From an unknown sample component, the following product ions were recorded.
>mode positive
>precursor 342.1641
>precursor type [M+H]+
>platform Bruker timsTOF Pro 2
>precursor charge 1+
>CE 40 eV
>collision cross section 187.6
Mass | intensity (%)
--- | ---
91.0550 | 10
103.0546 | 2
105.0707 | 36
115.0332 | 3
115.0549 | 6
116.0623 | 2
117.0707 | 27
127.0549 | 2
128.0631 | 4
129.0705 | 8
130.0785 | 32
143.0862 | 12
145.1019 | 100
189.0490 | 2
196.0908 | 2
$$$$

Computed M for [M+H]+: 342.1641 - 1.0073 = 341.1568
My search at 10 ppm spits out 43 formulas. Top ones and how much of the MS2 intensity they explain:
C19H23N3OS +1.9 ppm, 100%
C14H18F3N7 -2.2 ppm, 100%
C16H21F2N3O3 +5.1 ppm, 100%
C12H20FN9S +6.4 ppm, 100%
Both C19H23N3OS and C14H18F3N7 annotate the same product ions, yet the formula is C19H23N3OS (+1.9 ppm, RDBE 10).
Taking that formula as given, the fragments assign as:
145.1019 C11H13+, loss of C8H11N3OS
143.0862 C11H11+, loss of C8H13N3OS
130.0785 C10H10+, loss of C9H14N3OS
129.0705 C10H9+, loss of C9H15N3OS
117.0707 C9H9+, loss of C10H15N3OS
105.0707 C8H9+, loss of C11H15N3OS
91.0550 C7H7+, loss of C12H17N3OS; benzyl/tropylium
Substructures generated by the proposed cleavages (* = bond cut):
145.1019 *C1CC(c2ccccc2C)C1
143.0862 *C1CC(c2ccccc2C)C1
130.0785 *c1ccccc1C1CC(*)C1
129.0705 *c1ccccc1C1CC(*)C1
The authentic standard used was N-cyclopropyl-4-ethyl-N-[3-(2-methylphenyl)cyclobutyl]-1,2,3-thiadiazole-5-carboxamide, C19H23N3OS, SMILES CCc1nnsc1C(=O)N(C1CC1)C1CC(c2ccccc2C)C1.
